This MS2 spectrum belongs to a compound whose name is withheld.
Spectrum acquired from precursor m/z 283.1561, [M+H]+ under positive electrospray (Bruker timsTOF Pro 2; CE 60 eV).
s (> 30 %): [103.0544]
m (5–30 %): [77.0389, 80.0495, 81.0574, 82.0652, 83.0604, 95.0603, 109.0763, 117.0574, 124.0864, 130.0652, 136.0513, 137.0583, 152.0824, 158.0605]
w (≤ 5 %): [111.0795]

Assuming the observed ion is [M+H]+, M is 283.1561 - 1.0073 = 282.1488 Da.
Filtering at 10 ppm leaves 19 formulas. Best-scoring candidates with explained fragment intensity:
C13H19FN4O2 -1.3 ppm, 96%
C16H18N4O +2.7 ppm, 100%
C13H22N4OS -9.2 ppm, 96%
The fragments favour C16H18N4O (+2.7 ppm; RDBE 10).
Working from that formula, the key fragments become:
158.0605 C10H8NO+, loss of C6H11N3
152.0824 C7H10N3O+, loss of C9H9N
130.0652 C9H8N+, loss of C7H11N3O
117.0574 C8H7N+, loss of C8H12N3O
109.0763 C6H9N2+, loss of C10H10N2O
95.0603 C5H7N2+, loss of C11H12N2O
77.0389 C6H5+, loss of C10H14N4O; phenyl
Our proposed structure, Cc1ccc2[nH]c(C(=O)Nc3c(C)nn(C)c3C)cc2c1, matches the formula C16H18N4O.
